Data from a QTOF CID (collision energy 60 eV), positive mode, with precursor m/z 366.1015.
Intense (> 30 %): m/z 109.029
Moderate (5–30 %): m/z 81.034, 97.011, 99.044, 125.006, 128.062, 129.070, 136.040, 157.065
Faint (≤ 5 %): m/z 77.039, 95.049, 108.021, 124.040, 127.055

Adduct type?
[M+H]+
MolecularFormula:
C17H19NO6S
SMILES:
O=C(NCC1COCCO1)c1occc1CS(=O)(=O)c1ccccc1
